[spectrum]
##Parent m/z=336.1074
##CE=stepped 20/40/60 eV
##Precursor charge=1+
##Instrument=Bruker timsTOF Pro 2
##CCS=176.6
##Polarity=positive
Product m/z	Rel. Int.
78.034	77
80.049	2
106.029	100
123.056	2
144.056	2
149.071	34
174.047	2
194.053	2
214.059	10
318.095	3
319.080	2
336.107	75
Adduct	[M+H]+
Neutral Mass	335.0994
Fragments	318.095 C15H11F3N5+, 214.059 C9H7F3N3+, 149.071 C8H9N2O+, 106.029 C6H4NO+, 78.034 C5H4N+
Neutral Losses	H2O (water) to 318.095
Formula	C15H12F3N5O
Rdbe	11
Groups	amide, nitrile, pyridine, trifluoromethyl
Smiles	N#Cc1ccc(C(F)(F)F)nc1NCCNC(=O)c1cccnc1
